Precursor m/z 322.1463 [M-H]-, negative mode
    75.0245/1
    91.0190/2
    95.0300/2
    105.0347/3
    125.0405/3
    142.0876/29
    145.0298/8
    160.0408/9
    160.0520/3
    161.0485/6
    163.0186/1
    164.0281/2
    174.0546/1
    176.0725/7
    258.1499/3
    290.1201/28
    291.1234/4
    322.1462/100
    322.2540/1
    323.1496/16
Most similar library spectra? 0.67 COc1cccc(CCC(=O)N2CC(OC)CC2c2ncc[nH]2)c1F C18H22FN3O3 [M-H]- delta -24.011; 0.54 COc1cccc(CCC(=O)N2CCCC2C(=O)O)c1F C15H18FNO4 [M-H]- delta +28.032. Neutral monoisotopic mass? 323.1533. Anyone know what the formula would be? C17H22FNO4. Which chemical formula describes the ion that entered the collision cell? C17H21FNO4-. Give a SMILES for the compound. COc1cccc(CCC(=O)N2CCC(CC(=O)O)CC2)c1F. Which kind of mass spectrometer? Bruker timsTOF Pro 2. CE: 20/40/60 eV combined. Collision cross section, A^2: 169.9.
